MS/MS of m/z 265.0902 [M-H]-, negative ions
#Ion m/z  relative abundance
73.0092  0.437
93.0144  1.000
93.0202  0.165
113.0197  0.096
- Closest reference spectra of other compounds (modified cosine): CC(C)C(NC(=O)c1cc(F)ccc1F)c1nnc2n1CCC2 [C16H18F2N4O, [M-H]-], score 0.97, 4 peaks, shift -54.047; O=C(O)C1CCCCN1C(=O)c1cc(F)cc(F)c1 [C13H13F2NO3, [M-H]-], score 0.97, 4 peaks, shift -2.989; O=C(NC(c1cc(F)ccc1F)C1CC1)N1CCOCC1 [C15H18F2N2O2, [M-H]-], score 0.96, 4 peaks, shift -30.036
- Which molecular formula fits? C12H12F2N4O
- Output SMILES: CCn1cnnc1CNC(=O)c1cc(F)ccc1F
- Instrument: Bruker timsTOF Pro 2
- Collision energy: 60 eV
- CCS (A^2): 157.7
